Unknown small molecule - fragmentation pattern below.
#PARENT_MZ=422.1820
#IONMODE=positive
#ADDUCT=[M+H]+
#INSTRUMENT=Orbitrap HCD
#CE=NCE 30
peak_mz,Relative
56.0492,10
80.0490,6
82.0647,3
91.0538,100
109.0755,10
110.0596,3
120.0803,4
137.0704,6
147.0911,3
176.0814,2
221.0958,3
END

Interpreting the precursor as [M+H]+ gives M = 422.1820 - 1.0073, i.e. 421.1747 Da.
5 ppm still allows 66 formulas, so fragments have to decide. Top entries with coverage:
C22H23N5O4 -0.7 ppm, 100%
C17H24ClN9O2 +1.4 ppm, 100%
C16H24N9O3P +1.8 ppm, 100%
Tied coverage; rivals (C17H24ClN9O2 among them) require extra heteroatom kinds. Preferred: C22H23N5O4, -0.7 ppm, RDBE 14.
Assign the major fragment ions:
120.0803 C8H10N+, loss of C14H14N4O4
91.0538 C7H7+, loss of C15H17N5O4; benzyl/tropylium
80.0490 C5H6N+, loss of C17H18N4O4
56.0492 C3H6N+, loss of C19H18N4O4
Possible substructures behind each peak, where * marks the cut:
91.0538 *Cc1ccccc1
56.0492 *C1CN(*)C1
All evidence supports C22H23N5O4 with the connectivity O=C(NCC(=O)N1CC(n2cc(COc3ccccc3)nn2)C1)OCc1ccccc1.
